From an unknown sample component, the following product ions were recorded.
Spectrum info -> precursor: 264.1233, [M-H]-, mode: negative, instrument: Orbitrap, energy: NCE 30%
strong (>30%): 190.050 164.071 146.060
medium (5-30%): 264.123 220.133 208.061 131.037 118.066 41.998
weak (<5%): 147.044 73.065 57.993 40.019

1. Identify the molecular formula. C14H19NO4
2. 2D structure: c1(C(=O)O)cccc(C(C)NC(=O)OC(C)(C)C)c1
3. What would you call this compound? (S)-3-(1-TERT-BUTOXYCARBONYLAMINO-ETHYL)-BENZOIC ACID
